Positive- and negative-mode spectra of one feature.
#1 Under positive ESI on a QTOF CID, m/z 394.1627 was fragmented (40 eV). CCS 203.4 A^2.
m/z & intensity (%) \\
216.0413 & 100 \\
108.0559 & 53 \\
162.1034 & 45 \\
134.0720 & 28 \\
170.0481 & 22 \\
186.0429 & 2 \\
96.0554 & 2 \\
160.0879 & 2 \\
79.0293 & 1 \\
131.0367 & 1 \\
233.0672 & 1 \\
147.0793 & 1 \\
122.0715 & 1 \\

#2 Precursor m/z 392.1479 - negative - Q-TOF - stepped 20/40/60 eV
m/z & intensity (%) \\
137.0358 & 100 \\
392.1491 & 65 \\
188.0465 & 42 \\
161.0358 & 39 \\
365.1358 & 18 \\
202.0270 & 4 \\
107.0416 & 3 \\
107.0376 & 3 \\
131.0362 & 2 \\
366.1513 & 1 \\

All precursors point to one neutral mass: 393.1554 from 394.1627 as [M+H]+; 393.1552 from 392.1479 as [M-H]-.
- State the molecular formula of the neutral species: C19H19N7O3
- Label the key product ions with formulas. from the [M-H]- precursor, 365.1358 C18H17N6O3-; 188.0465 C9H6N3O2-
- Any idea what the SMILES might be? O=C(NC1CCN(c2ncccn2)CC1)c1cnn(-c2ccc([N+](=O)[O-])cc2)c1
